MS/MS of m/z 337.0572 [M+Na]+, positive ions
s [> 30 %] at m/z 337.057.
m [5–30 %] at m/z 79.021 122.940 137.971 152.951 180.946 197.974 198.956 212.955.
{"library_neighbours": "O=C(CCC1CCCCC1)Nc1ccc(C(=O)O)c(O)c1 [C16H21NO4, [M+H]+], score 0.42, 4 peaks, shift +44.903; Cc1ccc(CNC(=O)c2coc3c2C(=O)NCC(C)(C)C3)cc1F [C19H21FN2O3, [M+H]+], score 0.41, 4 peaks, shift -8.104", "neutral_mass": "314.0683", "formula": "C14H11ClN6O", "precursor_ion": "C14H11ClN6NaO+", "smiles": "Cc1nccc(C(=O)Nc2ccn(-c3ncccc3Cl)n2)n1", "instrument": "Orbitrap ID-X", "collision_energy": "NCE 20/30/60 merged"}
